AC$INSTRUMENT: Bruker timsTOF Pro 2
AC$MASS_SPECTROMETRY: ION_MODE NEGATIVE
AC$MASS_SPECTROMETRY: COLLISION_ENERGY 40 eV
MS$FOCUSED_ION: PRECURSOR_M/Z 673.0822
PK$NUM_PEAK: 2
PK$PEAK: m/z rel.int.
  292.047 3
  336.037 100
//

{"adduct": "[2M-H]-", "neutral_mass": "337.0442", "formula": "C15H15NO4S2", "precursor_ion": "C30H29N2O8S4-", "smiles": "O=C(O)C1CC2CCC1N2S(=O)(=O)c1csc2ccccc12"}
